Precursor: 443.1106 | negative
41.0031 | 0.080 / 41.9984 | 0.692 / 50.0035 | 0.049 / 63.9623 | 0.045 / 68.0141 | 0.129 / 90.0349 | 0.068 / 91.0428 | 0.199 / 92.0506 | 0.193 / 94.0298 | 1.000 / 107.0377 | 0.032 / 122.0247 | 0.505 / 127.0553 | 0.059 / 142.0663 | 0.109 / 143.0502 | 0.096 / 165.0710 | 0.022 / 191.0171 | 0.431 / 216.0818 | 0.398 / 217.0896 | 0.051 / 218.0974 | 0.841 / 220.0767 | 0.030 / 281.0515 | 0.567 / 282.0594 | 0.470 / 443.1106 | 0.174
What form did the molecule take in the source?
[M-H]-
Which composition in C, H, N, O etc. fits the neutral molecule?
C22H24N2O4S2
Structural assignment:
O=S(=O)(Nc1ccc(S(=O)(=O)NC2CCCCC2)cc1)c1ccc2ccccc2c1
Which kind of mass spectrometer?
Orbitrap ID-X, MSn scans merged into one pseudo-MS2
Collision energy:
NCE 20/40/60 merged
